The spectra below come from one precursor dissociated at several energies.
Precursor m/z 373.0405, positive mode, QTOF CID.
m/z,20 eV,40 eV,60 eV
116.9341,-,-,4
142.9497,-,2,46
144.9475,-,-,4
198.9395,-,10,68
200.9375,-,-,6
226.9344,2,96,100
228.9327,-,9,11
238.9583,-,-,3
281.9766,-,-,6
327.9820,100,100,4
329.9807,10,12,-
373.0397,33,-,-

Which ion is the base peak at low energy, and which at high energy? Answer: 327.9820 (C12H11BrNO5+) and 226.9344 (C8H4BrO3+), respectively.
{"adduct": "[M+H]+", "formula": "C14H17BrN2O5", "smiles": "CN(C)CCN(CC(=O)O)C(=O)c1cc(Br)c2c(c1)OCO2"}
